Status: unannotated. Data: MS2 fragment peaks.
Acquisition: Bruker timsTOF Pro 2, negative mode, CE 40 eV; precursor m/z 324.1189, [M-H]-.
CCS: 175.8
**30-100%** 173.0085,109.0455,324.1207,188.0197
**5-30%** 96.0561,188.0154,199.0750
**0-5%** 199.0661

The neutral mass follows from [M-H]- as 324.1189 + 1.0073 = 325.1262 Da.
Formula: C15H20FN3O2S, +0.5 ppm, RDBE 7 (one of 47 candidates at 10 ppm).
Top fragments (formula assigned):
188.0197 C7H7FNO2S-, loss of C8H12N2
173.0085 C7H6FO2S-, loss of C8H13N3
109.0455 C7H6F-, loss of C8H13N3O2S
96.0561 C4H6N3-, loss of C11H13FO2S
Conclusion: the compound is Cc1ccc(S(=O)(=O)NCc2nccn2CC(C)C)cc1F, formula C15H20FN3O2S.
